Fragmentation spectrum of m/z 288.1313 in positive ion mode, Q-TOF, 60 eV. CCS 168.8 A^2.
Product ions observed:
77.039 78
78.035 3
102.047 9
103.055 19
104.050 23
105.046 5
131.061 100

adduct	[M+H]+
formula	C16H15F2N3
groups	secondary amine; benzene ring; pyrazole; aryl fluoride
smiles	[nH]1ncc2ccc(CNCCc3cc(F)ccc3F)cc12
name	[2-(2,5-difluorophenyl)ethyl][(1H-indazol-6-yl)methyl]amine
